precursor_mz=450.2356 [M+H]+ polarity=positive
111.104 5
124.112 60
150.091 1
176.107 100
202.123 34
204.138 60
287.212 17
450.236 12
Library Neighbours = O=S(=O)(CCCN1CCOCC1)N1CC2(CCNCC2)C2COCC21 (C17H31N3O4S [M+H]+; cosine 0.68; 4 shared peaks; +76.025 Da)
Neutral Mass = 449.2290
Candidate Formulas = C21H37ClFN3O2S (+0.9 ppm), C27H29F2N3O (+1.0 ppm), C24H30F3N3O2 (-1.5 ppm), C16H38Cl2FN7S (+2.8 ppm); 67 CHNOPSFCl formulas within 5 ppm
Formula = C24H30F3N3O2
Fragments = 204.138 C13H18NO+; 176.107 C11H14NO+; 124.112 C8H14N+
Smiles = FC(F)(F)c1ccc(OC2CCN(C3CCN(CCOc4ccccc4)CC3)CC2)nc1
Name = 1'-(2-phenoxyethyl)-4-{[5-(trifluoromethyl)pyridin-2-yl]oxy}-1,4'-bipiperidine
Instrument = Orbitrap ID-X
Collision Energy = NCE 30
